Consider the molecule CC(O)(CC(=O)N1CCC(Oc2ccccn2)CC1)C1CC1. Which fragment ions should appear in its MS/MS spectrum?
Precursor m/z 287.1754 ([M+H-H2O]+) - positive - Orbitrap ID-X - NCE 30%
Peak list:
strong (>30%): 81.0695 84.0804 96.0440 109.0644 110.0596 192.1379
medium (5-30%): 67.0539 150.0910
